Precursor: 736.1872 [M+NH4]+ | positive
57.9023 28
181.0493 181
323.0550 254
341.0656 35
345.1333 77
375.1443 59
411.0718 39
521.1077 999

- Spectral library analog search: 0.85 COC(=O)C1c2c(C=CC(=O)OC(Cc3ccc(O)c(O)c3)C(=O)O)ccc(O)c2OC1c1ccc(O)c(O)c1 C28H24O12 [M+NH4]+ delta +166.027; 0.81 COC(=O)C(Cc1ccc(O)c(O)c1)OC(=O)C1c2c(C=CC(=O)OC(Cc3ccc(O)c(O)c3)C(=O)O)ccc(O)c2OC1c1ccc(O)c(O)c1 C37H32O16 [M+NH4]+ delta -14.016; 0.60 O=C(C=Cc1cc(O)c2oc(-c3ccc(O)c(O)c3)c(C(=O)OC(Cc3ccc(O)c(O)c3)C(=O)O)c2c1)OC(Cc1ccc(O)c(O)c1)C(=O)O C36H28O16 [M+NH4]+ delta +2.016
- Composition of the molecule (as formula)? C36H30O16
- To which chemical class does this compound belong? 2-arylbenzofuran flavonoids
- Assign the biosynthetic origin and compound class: Shikimates and Phenylpropanoids > Lignans > Neolignans
- Putative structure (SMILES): O=C(C=Cc1ccc(O)c2c1C(C(=O)OC(Cc1ccc(O)c(O)c1)C(=O)O)C(c1ccc(O)c(O)c1)O2)OC(Cc1ccc(O)c(O)c1)C(=O)O
- Compound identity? Salvianolic acid B
- Genus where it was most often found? Salvia
- MS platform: Orbitrap ID-X
- Which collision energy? 15% (normalized)
